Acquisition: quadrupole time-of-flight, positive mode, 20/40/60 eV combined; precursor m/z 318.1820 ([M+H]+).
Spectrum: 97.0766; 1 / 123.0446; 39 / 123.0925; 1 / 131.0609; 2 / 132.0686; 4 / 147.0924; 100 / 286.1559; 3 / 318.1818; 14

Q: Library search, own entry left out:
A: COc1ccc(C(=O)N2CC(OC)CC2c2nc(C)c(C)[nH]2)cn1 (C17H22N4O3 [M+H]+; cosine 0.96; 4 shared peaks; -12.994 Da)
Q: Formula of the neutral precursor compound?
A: C17H23N3O3
Q: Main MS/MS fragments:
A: 286.1559 C16H20N3O2+, 147.0924 C9H11N2+, 132.0686 C8H8N2+, 123.0446 C7H7O2+
Q: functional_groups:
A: amide, methoxy, pyrrolidine, furan, imidazole
Q: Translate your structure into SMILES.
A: c1(C)occ(C)c1C(=O)N1CC(OC)CC1c1nc(C)c(C)[nH]1
Q: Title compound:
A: 2-[(2S,4R)-1-(2,4-dimethylfuran-3-carbonyl)-4-methoxypyrrolidin-2-yl]-4,5-dimethyl-1H-imidazole
